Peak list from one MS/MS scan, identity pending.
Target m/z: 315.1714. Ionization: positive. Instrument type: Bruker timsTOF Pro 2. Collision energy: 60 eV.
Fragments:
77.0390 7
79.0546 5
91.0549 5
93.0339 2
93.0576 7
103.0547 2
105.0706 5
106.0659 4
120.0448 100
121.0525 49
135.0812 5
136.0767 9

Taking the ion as [M+H]+, the neutral mass is 315.1714 - 1.0073 = 314.1641 Da.
For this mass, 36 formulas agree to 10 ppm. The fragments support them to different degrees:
C15H23FN2O4 -0.2 ppm, 100%
C11H22N8OS +1.3 ppm, 100%
C18H22N2O3 +3.4 ppm, 100%
C13H23ClN6O +6.2 ppm, 100%
Result: C18H22N2O3 (+3.4 ppm, RDBE 9). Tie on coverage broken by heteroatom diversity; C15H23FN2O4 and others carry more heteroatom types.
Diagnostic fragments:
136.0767 C8H10NO+, loss of C10H13NO2
135.0812 C9H11O+, loss of C9H12N2O2
121.0525 C7H7NO+, loss of C11H16NO2
120.0448 C7H6NO+, loss of C11H17NO2
105.0706 C8H9+, loss of C10H14N2O3
93.0576 C6H7N+, loss of C12H16NO3
91.0549 C7H7+, loss of C11H16N2O3; benzyl/tropylium
79.0546 C6H7+, loss of C12H16N2O3
77.0390 C6H5+, loss of C12H18N2O3; phenyl
Substructures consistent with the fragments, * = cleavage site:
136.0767 *CNc1ccccc1OC
135.0812 *CCc1ccc(OC)cc1
121.0525 *Nc1ccccc1OC
120.0448 *Nc1ccccc1OC
Best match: O(C)c1ccc(CCNC(=O)CNc2ccccc2OC)cc1 [C18H22N2O3]
